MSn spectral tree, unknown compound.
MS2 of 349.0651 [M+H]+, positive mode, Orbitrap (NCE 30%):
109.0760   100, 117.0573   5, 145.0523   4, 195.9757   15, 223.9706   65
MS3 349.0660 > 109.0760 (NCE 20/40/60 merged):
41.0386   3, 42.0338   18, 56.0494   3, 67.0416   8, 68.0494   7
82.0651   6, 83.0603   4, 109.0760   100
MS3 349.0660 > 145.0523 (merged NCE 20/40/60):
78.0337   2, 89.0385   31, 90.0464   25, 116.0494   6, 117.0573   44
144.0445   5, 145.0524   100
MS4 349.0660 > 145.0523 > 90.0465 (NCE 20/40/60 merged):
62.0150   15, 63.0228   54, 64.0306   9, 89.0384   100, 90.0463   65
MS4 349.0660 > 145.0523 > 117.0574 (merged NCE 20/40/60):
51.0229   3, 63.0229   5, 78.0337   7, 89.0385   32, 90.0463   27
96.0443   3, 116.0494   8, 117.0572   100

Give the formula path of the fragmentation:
C15H18BrN4O+ -(C9H9BrN2O)-> C6H9N2+
C15H18BrN4O+ -(C6H11BrN3)-> C9H7NO+ -(C2HNO)-> C7H6+
C15H18BrN4O+ -(C6H11BrN3)-> C9H7NO+ -(CO)-> C8H7N+
{"formula": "C15H17BrN4O", "smiles": "Cn1cc(CCNC(=O)c2cc(Br)cnc2C2CC2)cn1"}
